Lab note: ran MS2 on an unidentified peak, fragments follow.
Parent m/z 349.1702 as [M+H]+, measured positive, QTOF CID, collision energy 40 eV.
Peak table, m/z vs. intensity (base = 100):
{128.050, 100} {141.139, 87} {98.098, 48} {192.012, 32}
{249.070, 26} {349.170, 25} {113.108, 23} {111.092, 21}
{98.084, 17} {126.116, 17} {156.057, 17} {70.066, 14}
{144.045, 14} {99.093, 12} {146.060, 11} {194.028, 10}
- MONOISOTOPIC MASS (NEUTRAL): 348.1620
- Identify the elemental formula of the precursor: C17H25N4O2S+
- Assign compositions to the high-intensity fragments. 249.070 C12H13N2O2S+; 192.012 C9H6NO2S+; 141.139 C8H17N2+; 128.050 C9H6N+; 113.108 C6H13N2+; 111.092 C6H11N2+; 98.098 C6H12N+; 98.084 C5H10N2+
- State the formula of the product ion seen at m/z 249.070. C12H13N2O2S+
- Product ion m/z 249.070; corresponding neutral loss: C5H12N2
- What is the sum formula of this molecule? C17H24N4O2S
- Double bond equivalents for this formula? 8
- Functional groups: tertiary amine, sulfonamide, benzene ring, pyridine, piperazine
- Connectivity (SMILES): CC(CN1CCN(C)CC1)NS(=O)(=O)c1cccc2cnccc12
